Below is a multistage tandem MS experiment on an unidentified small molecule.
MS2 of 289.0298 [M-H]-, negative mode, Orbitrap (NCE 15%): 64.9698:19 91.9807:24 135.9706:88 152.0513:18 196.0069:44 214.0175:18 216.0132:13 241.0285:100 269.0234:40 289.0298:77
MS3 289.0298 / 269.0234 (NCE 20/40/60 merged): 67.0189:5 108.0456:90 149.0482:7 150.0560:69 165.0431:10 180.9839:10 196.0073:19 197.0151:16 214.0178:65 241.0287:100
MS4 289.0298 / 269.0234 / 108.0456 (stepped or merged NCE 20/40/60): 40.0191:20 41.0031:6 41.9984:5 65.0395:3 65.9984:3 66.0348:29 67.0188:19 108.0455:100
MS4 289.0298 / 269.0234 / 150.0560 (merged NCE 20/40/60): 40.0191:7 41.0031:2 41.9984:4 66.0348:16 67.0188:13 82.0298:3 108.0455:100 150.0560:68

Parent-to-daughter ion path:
C10H10FN2O5S-, minus FH gives C10H9N2O5S-
Q: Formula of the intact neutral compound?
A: C10H11FN2O5S
Q: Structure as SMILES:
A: CC(=O)Nc1ccc(S(=O)(=O)NCC(=O)O)c(F)c1
